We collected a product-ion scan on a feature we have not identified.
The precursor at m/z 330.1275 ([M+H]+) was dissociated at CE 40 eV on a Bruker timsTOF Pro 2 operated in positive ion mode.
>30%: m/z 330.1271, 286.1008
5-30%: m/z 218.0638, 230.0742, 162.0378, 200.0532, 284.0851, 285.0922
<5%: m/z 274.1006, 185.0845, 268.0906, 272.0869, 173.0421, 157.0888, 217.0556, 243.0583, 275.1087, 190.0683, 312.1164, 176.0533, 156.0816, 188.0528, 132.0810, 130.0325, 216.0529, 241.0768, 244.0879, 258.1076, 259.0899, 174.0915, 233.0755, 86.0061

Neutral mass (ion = [M+H]+): 330.1275 - 1.0073 = 329.1202 Da.
For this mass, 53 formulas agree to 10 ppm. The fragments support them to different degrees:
C8H21FN7O2PS +1.0 ppm, 95%
C17H19N3O2S +1.3 ppm, 96%
C14H17F2N3O4 +4.6 ppm, 85%
C10H16FN9OS +6.0 ppm, 97%
Parsimony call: C17H19N3O2S (+1.3 ppm, RDBE 10) beats C10H16FN9OS, which covers the fragments equally but needs more heteroatom kinds.
Observed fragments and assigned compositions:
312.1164 C17H18N3OS+, loss of water (H2O)
286.1008 C15H16N3OS+, loss of C2H4O
284.0851 C15H14N3OS+, loss of C2H6O
274.1006 C14H16N3OS+, loss of C3H4O
272.0869 C14H14N3OS+, loss of C3H6O
268.0906 C15H14N3S+, loss of C2H6O2
243.0583 C13H11N2OS+, loss of morpholine (C4H9NO)
230.0742 C12H12N3S+, loss of C5H8O2
200.0532 C12H10NS+, loss of C5H10N2O2
Structural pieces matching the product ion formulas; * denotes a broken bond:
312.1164 *CCN(CC*)c1nc(-c2ccc3c(c2)CCCC(=O)N3)cs1
274.1006 *Cc1cc(-c2csc(N3CCOCC3)n2)ccc1N*
243.0583 *c1nc(-c2ccc3c(c2)CCCC(=O)N3)cs1
All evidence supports C17H19N3O2S with the connectivity O=C1CCCc2cc(-c3csc(N4CCOCC4)n3)ccc2N1.
